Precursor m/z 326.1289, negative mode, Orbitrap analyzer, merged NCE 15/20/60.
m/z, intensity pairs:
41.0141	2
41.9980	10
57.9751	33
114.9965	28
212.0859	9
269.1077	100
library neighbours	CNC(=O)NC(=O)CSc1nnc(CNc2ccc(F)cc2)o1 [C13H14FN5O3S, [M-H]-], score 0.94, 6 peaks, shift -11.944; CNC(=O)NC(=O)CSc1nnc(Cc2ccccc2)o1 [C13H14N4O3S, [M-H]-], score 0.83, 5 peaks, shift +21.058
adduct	[M-H]-
neutral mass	327.1365
formula	C13H21N5O3S
fragments	269.1077 C11H17N4O2S-, 212.0859 C9H14N3OS-, 114.9965 C3H3N2OS-, 57.9751 CNS-, 41.9980 CNO-
diagnostic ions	41.9980 = cyanate
smiles	CNC(=O)NC(=O)CSc1nnc(CN2CCC(C)CC2)o1
